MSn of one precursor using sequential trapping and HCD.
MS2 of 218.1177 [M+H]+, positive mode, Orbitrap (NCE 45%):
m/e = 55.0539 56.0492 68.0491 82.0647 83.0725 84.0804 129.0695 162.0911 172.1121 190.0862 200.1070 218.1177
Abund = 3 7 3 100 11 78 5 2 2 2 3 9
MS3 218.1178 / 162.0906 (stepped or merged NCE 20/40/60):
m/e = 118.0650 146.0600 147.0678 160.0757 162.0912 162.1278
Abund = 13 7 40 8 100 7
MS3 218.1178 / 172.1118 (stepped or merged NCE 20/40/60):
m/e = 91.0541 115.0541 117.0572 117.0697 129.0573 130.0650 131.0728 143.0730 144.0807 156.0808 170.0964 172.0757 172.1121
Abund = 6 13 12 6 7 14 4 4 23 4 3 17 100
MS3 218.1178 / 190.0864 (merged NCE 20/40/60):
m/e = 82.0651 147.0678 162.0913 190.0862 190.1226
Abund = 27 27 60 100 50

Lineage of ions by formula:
C13H16NO2+, minus C3H4O gives C10H12NO+
C13H16NO2+, minus CH2O2 gives C12H14N+
C13H16NO2+, minus C2H4 gives C11H12NO2+
- Predicted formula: C13H15NO2
- To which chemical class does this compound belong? Organoheterocyclic compounds / Indolizidines
- Pathway, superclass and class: Alkaloids / Lysine alkaloids
- Compound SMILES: O=C1C=C2C=CC3CC2(O1)C1CCCCN31
- Most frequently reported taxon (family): Phyllanthaceae
